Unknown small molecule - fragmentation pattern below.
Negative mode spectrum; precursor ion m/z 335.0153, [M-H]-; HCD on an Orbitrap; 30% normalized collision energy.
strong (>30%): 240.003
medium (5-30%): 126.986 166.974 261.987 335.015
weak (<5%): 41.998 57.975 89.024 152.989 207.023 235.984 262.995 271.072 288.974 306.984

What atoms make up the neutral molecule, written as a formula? C14H12N2O4S2
Anyone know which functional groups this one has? ester; amide; nitrile; thioether; furan; thiophene
Elucidated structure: o1cccc1C(=O)Nc1sc(C(=O)OCC)c(C)c1SC#N
